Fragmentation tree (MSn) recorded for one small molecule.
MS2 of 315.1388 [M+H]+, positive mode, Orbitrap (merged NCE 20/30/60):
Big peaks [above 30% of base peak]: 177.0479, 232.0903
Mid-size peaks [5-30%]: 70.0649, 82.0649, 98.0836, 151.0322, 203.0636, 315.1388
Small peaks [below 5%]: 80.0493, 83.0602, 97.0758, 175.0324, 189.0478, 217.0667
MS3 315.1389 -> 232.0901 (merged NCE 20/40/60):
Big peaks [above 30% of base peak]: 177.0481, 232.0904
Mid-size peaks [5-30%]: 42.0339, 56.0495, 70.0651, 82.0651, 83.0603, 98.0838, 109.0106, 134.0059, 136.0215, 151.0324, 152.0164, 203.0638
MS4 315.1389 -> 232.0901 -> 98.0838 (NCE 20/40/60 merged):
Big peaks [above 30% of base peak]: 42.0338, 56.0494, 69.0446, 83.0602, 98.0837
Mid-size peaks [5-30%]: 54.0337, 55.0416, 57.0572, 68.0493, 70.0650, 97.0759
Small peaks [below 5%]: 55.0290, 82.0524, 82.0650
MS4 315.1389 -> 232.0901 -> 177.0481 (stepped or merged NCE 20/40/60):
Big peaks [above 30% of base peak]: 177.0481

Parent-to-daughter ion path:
C15H19N6S+ -(C3H5N3)-> C12H14N3S+ -(C7H4NS)-> C5H10N2+
C15H19N6S+ -(C3H5N3)-> C12H14N3S+ -(C3H5N)-> C9H9N2S+
Q: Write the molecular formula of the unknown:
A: C15H18N6S
Q: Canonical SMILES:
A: Cn1ncnc1CN1CCN(c2nsc3ccccc23)CC1
